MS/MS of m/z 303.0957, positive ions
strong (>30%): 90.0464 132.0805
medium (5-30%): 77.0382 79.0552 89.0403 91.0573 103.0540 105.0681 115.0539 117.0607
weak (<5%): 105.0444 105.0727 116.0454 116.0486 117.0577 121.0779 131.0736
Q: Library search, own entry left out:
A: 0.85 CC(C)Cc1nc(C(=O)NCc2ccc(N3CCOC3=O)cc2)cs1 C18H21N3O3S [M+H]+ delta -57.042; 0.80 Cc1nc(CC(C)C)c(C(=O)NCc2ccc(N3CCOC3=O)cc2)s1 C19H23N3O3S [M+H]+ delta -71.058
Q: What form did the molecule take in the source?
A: [M+H]+
Q: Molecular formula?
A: C13H13F3N2O3
Q: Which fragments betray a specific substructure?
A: 77.0382 = phenyl
Q: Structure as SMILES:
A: O=C(CC(F)(F)F)NCc1ccc(N2CCOC2=O)cc1
Q: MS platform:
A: Bruker timsTOF Pro 2
Q: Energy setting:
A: 60 eV
Q: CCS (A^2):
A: 165.0
